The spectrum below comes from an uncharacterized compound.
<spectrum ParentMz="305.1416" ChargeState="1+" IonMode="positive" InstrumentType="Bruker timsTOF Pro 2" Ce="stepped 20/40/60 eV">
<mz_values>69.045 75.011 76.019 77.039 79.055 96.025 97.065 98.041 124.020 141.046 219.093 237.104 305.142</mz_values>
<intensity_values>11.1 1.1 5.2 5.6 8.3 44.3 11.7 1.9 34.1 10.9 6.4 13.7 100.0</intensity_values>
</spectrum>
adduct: [M+H]+
precursor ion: C15H18FN4O2+
formula: C15H17FN4O2
smiles: O=C(NC1CC(Cn2ccnc2)CC1O)c1cncc(F)c1
name: rac-5-fluoro-N-[(1R,2R)-2-hydroxy-4-[(1H-imidazol-1-yl)methyl]cyclopentyl]pyridine-3-carboxamide
